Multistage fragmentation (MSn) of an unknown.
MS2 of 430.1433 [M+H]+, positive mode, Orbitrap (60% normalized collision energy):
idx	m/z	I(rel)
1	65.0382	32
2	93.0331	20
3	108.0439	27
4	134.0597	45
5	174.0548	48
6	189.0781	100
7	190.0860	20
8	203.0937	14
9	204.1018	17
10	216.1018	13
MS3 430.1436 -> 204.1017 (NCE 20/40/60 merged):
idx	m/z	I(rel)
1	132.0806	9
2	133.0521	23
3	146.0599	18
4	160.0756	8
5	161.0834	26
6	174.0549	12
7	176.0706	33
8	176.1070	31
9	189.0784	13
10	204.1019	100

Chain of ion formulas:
C21H24N3O5S+ -(C9H10N2O3S)-> C12H14NO2+
formula	C21H23N3O5S
class	Benzenoids / Benzene and substituted derivatives
smiles	COc1ccc2c(c1)C1(CCN(S(=O)(=O)c3ccc(NC(C)=O)cc3)C1)C(=O)N2C
name	N-[4-({5-METHOXY-1-METHYL-2-OXO-1,2-DIHYDROSPIRO[INDOLE-3,3'-PYRROLIDIN]-1'-YL}SULFONYL)PHENYL]ACETAMIDE
